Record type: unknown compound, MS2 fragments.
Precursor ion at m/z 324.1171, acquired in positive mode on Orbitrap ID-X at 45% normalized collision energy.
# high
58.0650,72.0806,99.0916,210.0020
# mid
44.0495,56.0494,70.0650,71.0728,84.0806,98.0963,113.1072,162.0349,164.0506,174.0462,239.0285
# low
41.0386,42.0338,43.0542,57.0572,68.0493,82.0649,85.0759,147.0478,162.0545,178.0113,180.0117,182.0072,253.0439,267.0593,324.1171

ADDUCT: [M+H]+
NEUTRAL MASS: 323.1104
FORMULA: C15H18FN3O2S
RDBE: 8
SMILES: O=S(=O)(c1cccc2cncc(F)c12)N1CCCNCC1C
NAME: Ripasudil
